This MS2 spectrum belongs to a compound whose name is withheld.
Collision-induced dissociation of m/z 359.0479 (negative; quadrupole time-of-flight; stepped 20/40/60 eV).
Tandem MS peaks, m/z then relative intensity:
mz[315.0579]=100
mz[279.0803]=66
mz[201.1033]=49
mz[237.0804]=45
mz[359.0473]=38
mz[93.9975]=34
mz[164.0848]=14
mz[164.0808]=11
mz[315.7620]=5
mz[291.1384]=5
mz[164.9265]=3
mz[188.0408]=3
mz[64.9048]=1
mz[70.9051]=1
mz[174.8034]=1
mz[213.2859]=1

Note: [M-H]- assumed; M = 359.0479 + 1.0073 = 360.0552 Da.
Note: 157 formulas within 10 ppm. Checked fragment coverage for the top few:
C13H23ClFO2PS2 +0.6 ppm, 95%
C10H18FN2O7PS -1.3 ppm, 95%
C14H17ClN2O5S +1.4 ppm, 95%
C13H17N2O6PS +1.9 ppm, 95%
Tied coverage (C14H17ClN2O5S / C13H17N2O6PS). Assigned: C14H17ClN2O5S | +1.4 ppm | RDBE 7
Going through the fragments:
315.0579 C13H16ClN2O3S-, loss of carbon dioxide (CO2)
279.0803 C13H15N2O3S-, loss of CHClO2
237.0804 C12H14ClN2O-, loss of C2H2O4S
201.1033 C12H13N2O-, loss of C2H3ClO4S
93.9975 CH4NO2S-, loss of C13H12ClNO3
Annotated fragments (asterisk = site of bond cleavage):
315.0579 *c1cc(NC(=O)C2CCN(S(C)(=O)=O)CC2)ccc1Cl
279.0803 *c1ccc(NC(=O)C2CCN(S(C)(=O)=O)CC2)cc1*
237.0804 *c1cc(NC(=O)C2CCN(*)CC2)ccc1Cl
93.9975 *N(*)S(C)(=O)=O
Formula C14H17ClN2O5S - structure CS(=O)(=O)N1CCC(C(=O)Nc2ccc(Cl)c(C(=O)O)c2)CC1.
